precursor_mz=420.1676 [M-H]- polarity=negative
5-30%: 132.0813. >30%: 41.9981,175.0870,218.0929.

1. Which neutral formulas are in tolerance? C22H23N5O4 (-0.3 ppm), C11H28FN7O7S (-1.5 ppm), C16H34Cl2FN3O2S (+3.8 ppm), C22H26ClF2N3O (+3.9 ppm), C25H22F3N3 (-4.1 ppm); 66 CHNOPSFCl formulas within 5 ppm
2. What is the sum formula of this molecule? C22H23N5O4
3. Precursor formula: C22H22N5O4-
4. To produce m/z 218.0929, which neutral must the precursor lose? C11H10N2O2
5. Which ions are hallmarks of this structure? 41.9981 = cyanate
6. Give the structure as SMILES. CC1(c2ccc(CNC(=O)Nc3ccc(N4CCCC4=O)cc3)cc2)NC(=O)NC1=O
7. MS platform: Orbitrap ID-X
8. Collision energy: 60% (normalized)
